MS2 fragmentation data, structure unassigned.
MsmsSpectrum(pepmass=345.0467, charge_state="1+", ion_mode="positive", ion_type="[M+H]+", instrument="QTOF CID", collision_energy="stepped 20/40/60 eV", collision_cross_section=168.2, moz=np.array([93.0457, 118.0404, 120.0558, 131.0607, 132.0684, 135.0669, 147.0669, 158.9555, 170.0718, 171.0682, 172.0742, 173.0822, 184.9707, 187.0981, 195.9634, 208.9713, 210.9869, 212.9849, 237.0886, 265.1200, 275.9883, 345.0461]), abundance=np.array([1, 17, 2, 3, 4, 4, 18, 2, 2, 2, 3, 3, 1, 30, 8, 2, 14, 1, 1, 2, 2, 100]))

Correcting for [M+H]+, the parent compound comes out at 345.0467 - 1.0073 = 344.0394 Da.
Elemental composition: C14H13BrN6, +2.7 ppm, RDBE 11.
Main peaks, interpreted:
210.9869 C8H8BrN2+, loss of C6H6N4
195.9634 C7H5BrN2+, loss of C7H9N4
187.0981 C10H11N4+, loss of C4H3BrN2
173.0822 C9H9N4+, loss of C5H5BrN2
147.0669 C7H7N4+, loss of C7H7BrN2
135.0669 C6H7N4+, loss of C8H7BrN2
132.0684 C8H8N2+, loss of C6H6BrN4
131.0607 C8H7N2+, loss of C6H7BrN4
118.0404 C6H4N3+, loss of C8H10BrN3
Explained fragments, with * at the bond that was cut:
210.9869 *CCCC(*)c1ncc(Br)cn1
195.9634 *CCC(*)c1ncc(Br)cn1
187.0981 *C1CCCN1c1ncnc2[nH]ccc12
173.0822 *CCCN(*)c1ncnc2[nH]ccc12
Answer: 5-bromo-2-(1-{7H-pyrrolo[2,3-d]pyrimidin-4-yl}pyrrolidin-2-yl)pyrimidine; C14H13BrN6; Brc1cnc(C2CCCN2c2ncnc3[nH]ccc23)nc1
